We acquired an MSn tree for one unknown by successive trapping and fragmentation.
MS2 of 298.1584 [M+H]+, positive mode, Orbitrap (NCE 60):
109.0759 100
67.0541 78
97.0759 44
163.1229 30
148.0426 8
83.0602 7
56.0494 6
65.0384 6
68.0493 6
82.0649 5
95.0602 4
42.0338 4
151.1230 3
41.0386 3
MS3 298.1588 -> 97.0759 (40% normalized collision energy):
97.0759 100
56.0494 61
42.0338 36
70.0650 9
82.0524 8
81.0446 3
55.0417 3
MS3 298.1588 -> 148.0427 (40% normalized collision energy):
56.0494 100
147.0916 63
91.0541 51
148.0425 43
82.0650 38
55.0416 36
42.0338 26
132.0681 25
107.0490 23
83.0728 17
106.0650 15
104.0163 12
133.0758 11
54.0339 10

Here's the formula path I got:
C14H24N3O2S+ -(C9H15NO2S)-> C5H9N2+
C14H24N3O2S+ -(C9H14N2)-> C5H10NO2S+
Provide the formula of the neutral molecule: C14H23N3O2S. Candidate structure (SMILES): Cn1cc(CN2CCS(=O)(=O)CC2)c(C2CCCC2)n1.
